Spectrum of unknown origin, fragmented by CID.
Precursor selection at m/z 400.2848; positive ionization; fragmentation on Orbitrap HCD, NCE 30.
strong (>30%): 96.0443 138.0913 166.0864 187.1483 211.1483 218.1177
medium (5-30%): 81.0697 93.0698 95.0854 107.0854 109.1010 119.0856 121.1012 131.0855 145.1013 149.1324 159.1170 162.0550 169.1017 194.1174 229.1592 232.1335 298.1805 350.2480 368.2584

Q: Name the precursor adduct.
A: [M+H-H2O]+
Q: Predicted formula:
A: C25H39NO4
Q: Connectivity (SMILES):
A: COC1CC(=O)C23C(=O)NC(CC(C)C)C2C(C)C(C)=CC3C=C(C)CCCC1O
